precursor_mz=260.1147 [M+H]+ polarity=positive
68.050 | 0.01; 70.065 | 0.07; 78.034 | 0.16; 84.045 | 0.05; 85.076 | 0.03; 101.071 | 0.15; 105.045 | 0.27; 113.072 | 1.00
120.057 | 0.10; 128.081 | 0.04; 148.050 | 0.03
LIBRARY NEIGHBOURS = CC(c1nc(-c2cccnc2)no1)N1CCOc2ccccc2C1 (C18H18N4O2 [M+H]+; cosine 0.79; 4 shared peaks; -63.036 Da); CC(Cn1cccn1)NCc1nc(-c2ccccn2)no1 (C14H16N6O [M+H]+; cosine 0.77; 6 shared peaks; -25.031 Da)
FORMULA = C12H13N5O2
PRECURSOR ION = C12H14N5O2+
FRAGMENTS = 113.072 C5H9N2O+; 101.071 C4H9N2O+; 78.034 C5H4N+
SMILES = O=C1NCCCN1Cc1nc(-c2ccccn2)no1
INSTRUMENT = Bruker timsTOF Pro 2
COLLISION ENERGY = 40 eV
CCS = 159.1
